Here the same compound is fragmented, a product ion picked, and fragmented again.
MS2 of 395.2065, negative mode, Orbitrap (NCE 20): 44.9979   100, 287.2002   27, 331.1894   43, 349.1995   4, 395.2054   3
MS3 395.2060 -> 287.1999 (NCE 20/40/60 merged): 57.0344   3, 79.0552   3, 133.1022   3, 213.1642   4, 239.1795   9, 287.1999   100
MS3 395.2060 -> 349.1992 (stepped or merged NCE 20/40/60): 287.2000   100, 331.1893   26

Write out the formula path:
C21H31O7- -(C2H4O5)-> C19H27O2-
1. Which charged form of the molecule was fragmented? [M+HCOO]-
2. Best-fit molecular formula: C20H30O5
3. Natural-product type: Terpenoids / Diterpenoids
4. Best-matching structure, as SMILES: C=C1CCC2C(C)(CO)C(O)CCC2(C)C1CC=C1C(=O)OCC1O
5. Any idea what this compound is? Andropanolide
